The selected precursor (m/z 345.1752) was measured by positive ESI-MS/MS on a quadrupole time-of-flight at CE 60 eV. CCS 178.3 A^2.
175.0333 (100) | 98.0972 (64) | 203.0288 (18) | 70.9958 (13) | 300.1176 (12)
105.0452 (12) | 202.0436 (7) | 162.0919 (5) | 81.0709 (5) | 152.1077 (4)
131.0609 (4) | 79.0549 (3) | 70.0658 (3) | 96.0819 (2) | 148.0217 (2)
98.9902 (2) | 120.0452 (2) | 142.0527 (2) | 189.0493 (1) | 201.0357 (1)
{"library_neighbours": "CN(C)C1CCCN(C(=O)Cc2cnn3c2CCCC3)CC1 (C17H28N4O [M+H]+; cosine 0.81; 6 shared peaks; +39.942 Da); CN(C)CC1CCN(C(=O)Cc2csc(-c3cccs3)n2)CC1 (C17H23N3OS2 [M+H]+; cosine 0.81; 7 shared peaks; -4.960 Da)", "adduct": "[M+H]+", "neutral_mass": "344.1671", "candidate_formulas": "C14H27ClF2N2O3 (+0.3 ppm), C18H24N4OS (+2.4 ppm), C13H30FN2O3PS (-5.7 ppm), C12H24ClF3N6 (-6.9 ppm); 49 CHNOPSFCl formulas within 10 ppm", "formula": "C18H24N4OS", "fragments": "300.1176 C16H18N3OS+, 203.0288 C10H7N2OS+, 202.0436 C10H8N3S+, 175.0333 C9H7N2S+, 98.0972 C6H12N+", "groups": "amide, tertiary amine, pyridine, piperidine, thiazole", "smiles": "CN(C)CC1CCCCN1C(=O)Cc1csc(-c2cccnc2)n1", "name": "1-{2-[(dimethylamino)methyl]piperidin-1-yl}-2-[2-(pyridin-3-yl)-1,3-thiazol-4-yl]ethan-1-one"}
